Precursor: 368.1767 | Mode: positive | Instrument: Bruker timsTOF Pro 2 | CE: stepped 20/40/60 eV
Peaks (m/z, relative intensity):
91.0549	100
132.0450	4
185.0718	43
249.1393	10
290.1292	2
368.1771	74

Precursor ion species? [M+H]+
Give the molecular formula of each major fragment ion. 185.0718 C11H9N2O+; 132.0450 C8H6NO+; 91.0549 C7H7+
m/z 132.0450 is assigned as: C8H6NO+
Which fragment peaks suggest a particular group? 91.0549 = benzyl/tropylium
MolecularFormula: C24H21N3O
What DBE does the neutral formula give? 16
Does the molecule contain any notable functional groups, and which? amide; benzene ring; pyrazole
Inferred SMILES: O=C(Nc1ccccc1Cc1ccccc1)c1cnn(Cc2ccccc2)c1
